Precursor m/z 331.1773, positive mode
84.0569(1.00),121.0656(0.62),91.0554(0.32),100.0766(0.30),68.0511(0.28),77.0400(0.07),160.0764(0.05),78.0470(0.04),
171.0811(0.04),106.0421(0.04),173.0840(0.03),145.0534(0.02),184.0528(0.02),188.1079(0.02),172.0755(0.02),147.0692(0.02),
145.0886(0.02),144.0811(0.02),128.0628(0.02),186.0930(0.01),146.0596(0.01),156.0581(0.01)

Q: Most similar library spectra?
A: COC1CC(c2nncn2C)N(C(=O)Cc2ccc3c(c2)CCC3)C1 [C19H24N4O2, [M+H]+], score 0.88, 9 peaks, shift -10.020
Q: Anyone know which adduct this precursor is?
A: [M+H]+
Q: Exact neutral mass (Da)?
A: 330.1692
Q: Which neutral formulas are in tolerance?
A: C11H28Cl2N6O (-0.4 ppm), C17H22N4O3 (+2.5 ppm), C14H28F2O4S (+7.2 ppm); 39 CHNOPSFCl formulas within 10 ppm
Q: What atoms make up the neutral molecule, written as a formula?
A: C17H22N4O3
Q: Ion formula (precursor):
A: C17H23N4O3+
Q: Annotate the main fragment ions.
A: 121.0656 C8H9O+, 91.0554 C7H7+, 84.0569 C3H6N3+
Q: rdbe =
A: 9
Q: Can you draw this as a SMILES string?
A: COc1cccc(CC(=O)N2CC(OC)CC2c2nncn2C)c1
Q: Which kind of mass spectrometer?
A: Bruker timsTOF Pro 2
Q: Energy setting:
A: 60 eV
Q: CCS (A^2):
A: 176.4
